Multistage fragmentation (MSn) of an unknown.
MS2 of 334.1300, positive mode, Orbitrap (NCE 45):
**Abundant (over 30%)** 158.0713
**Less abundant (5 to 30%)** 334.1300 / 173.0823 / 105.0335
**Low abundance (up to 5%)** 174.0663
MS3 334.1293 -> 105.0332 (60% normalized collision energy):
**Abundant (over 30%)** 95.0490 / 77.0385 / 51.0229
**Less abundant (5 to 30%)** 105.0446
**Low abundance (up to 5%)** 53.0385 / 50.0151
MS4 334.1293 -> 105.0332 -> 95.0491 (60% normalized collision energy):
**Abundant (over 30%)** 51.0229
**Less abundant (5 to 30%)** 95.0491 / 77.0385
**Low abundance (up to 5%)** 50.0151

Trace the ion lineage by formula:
C18H16N5O2+ -(C11H11N5O)-> C7H5O+
Q: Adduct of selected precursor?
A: [M+H]+
Q: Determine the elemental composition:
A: C18H15N5O2
Q: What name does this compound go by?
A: N-{[3-(1-METHYL-1H-1,3-BENZODIAZOL-5-YL)-1,2,4-OXADIAZOL-5-YL]METHYL}BENZAMIDE
Q: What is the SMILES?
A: c12ccc(-c3noc(CNC(=O)c4ccccc4)n3)cc1ncn2C
